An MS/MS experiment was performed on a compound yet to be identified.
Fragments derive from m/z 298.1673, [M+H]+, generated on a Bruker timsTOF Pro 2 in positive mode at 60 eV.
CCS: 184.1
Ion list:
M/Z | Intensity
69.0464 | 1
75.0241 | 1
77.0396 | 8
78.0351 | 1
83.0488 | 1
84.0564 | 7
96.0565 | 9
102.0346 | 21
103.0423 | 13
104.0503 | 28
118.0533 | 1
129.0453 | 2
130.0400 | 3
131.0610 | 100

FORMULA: C16H19N5O
SMILES: c1cc(NCC(=O)Nc2cnn(C(C)(C)C)c2)ccc1C#N
